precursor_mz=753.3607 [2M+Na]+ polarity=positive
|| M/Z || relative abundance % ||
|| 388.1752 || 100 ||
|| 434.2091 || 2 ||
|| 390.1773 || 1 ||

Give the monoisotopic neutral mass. 365.1852
Formula: C20H23N5O2
Count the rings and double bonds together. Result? 12
MS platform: Bruker timsTOF Pro 2
Energy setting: 20/40/60 eV combined
CCS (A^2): 275.1
